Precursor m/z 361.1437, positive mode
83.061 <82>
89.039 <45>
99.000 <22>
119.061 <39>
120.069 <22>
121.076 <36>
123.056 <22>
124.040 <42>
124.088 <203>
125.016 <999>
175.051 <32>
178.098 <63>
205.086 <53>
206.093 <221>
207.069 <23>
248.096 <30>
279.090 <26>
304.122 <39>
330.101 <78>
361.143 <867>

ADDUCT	[M+H]+
CANDIDATE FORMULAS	C15H22ClFN4O3 (-0.1 ppm), C18H21ClN4O2 (+3.1 ppm), C21H19F3O2 (+7.5 ppm); 91 CHNOPSFCl formulas within 10 ppm
FORMULA	C18H21ClN4O2
FRAGMENTS	330.101 C17H17ClN3O2+, 178.098 C9H12N3O+, 125.016 C7H6Cl+, 124.088 C6H10N3+, 83.061 C4H7N2+
NEUTRAL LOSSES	CH5N (methylamine) to 330.101
SMILES	CN(Cc1ccc(Cl)cc1)C(=O)C1CC(=O)N(C)C1c1nccn1C
NAME	(2S,3S)-N-[(4-chlorophenyl)methyl]-N,1-dimethyl-2-(1-methyl-1H-imidazol-2-yl)-5-oxopyrrolidine-3-carboxamide
INSTRUMENT	Bruker timsTOF Pro 2
COLLISION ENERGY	20/40/60 eV combined
CCS	182.5
